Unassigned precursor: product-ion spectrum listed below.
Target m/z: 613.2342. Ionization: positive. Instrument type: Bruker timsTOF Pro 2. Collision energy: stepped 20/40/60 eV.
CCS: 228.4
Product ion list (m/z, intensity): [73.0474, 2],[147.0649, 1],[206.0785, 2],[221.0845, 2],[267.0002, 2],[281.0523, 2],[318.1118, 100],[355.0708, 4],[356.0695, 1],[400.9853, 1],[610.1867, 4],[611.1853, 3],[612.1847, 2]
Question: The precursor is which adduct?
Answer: [2M+Na]+
Question: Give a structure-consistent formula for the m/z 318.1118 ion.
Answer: C15H18FNNaO4+
Question: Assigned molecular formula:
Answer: C15H18FNO4
Question: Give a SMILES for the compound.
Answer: CCC(Oc1ccccc1F)C(=O)N1CCC(C(=O)O)C1
